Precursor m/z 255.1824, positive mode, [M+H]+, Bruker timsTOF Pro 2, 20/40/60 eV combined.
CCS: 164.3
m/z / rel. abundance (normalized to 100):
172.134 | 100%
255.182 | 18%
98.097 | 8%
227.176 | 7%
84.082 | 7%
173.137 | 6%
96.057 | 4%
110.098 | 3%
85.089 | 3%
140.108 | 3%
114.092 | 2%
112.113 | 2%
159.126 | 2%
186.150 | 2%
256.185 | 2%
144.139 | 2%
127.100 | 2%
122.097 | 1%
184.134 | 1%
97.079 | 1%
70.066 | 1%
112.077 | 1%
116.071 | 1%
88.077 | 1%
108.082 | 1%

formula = C12H22N4O2
smiles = c1nnn(C)c1CN1CC(COC)OC(C)(C)C1
